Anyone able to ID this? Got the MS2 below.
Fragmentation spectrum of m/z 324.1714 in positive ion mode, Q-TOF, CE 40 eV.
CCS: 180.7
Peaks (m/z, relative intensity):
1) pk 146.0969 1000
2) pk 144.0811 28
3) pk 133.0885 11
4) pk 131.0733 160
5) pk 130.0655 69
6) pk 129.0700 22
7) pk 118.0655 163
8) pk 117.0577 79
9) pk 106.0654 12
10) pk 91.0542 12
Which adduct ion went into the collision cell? [M+H]+
Molecular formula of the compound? C19H21N3O2
Give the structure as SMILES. CNC(=O)c1cccc(NC(=O)CN2c3ccccc3CC2C)c1
Can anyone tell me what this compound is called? N-methyl-3-[2-(2-methyl-2,3-dihydro-1H-indol-1-yl)acetamido]benzamide
